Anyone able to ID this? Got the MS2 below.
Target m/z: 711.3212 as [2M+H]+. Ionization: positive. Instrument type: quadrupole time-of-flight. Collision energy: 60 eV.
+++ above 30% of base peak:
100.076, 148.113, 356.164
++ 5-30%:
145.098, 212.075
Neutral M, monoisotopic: 355.1566
Which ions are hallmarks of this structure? 100.076 = methylene-morpholinium
Formula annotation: C16H25N3O4S
Canonical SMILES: CN(C)S(=O)(=O)c1ccc(C(C)NC(=O)CN2CCOCC2)cc1
